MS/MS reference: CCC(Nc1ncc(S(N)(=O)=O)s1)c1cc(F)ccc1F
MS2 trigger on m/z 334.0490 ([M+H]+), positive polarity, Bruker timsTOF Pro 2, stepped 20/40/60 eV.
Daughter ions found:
334.049:0.110; 181.986:0.034; 179.990:0.342; 155.067:0.147; 127.036:1.000; 107.029:0.022; 101.019:0.038; 100.009:0.039
Collision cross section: 174.2
